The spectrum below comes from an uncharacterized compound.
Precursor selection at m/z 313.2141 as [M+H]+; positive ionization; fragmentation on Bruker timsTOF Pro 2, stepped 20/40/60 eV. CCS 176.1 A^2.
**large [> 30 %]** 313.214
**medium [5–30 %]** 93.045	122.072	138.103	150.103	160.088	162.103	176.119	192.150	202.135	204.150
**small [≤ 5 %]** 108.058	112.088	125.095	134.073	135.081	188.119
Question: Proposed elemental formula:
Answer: C17H24N6
Question: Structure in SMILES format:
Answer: Cc1nccnc1N1CC(c2nc(C(C)C)n[nH]2)C(C2CC2)C1
Question: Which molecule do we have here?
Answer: 2-[(3R,4R)-3-cyclopropyl-4-[3-(propan-2-yl)-1H-1,2,4-triazol-5-yl]pyrrolidin-1-yl]-3-methylpyrazine
